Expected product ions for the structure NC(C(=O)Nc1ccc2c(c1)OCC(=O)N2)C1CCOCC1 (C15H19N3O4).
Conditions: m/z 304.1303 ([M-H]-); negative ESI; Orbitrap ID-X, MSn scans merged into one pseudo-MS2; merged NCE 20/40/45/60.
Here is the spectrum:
(41.998 20) (91.030 13) (120.033 44) (121.041 83) (135.056 9) (148.028 27)
(149.035 8) (163.051 11) (175.015 6) (262.120 37) (276.135 20) (304.130 100)
